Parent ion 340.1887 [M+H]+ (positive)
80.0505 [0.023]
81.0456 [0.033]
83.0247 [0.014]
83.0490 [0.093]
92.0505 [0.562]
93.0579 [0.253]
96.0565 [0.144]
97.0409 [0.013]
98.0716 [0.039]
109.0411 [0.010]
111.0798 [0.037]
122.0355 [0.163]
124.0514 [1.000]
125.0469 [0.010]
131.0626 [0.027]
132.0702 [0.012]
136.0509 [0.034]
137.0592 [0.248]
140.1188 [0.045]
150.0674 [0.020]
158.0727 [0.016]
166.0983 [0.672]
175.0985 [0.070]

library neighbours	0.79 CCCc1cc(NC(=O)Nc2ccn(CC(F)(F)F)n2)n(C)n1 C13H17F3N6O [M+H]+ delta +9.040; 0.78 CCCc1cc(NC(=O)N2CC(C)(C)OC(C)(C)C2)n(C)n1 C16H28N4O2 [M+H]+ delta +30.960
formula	C17H21N7O
smiles	CCCc1cc(NC(=O)Nc2ccn(Cc3ccncc3)n2)n(C)n1
name	3-(1-methyl-3-propyl-1H-pyrazol-5-yl)-1-{1-[(pyridin-4-yl)methyl]-1H-pyrazol-3-yl}urea
instrument	Bruker timsTOF Pro 2
collision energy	60 eV
ccs	182.6
